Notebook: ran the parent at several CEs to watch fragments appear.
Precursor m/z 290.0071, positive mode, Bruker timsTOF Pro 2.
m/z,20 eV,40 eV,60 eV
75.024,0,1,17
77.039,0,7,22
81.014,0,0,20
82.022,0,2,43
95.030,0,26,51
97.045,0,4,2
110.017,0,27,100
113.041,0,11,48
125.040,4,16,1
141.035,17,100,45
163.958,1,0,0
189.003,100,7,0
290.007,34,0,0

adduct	[M+H]+
fragments	189.003 C7H6FO3S+, 125.040 C7H6FO+, 113.041 C6H6FO+, 95.030 C6H4F+, 82.022 C5H3F+, 81.014 C5H2F+
formula	C9H8FN3O3S2
smiles	COc1ccc(S(=O)(=O)Nc2nncs2)c(F)c1
